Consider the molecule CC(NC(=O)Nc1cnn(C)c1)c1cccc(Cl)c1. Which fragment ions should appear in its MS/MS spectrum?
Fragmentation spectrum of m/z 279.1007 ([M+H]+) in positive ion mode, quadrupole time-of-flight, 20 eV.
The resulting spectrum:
{98.072 [4%](C4H8N3+) 124.051 [100%](C5H6N3O+) 139.032 [17%](C8H8Cl+) 141.078 [13%](C5H9N4O+) 279.101 [41%](C13H16ClN4O+)}
